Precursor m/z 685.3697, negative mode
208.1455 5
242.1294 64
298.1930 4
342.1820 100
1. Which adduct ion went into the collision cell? [2M-H]-
2. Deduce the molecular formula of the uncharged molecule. C19H25N3O3
3. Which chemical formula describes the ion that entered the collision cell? C38H49N6O6-
4. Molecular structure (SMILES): CCc1c(C(=O)N(C)Cc2ccc(C(=O)O)cc2)cnn1C(C)(C)C
5. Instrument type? Bruker timsTOF Pro 2
6. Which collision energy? 20/40/60 eV combined
7. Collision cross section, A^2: 281.3
